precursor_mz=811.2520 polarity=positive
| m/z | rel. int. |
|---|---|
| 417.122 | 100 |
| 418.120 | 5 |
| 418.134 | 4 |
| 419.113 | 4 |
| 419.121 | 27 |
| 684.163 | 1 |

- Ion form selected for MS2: [2M+Na]+
- How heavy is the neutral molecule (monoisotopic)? 394.1309
- Molecular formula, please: C20H19ClN6O
- Instrument: Bruker timsTOF Pro 2
- Energy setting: 20/40/60 eV combined
- CCS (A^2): 263.6
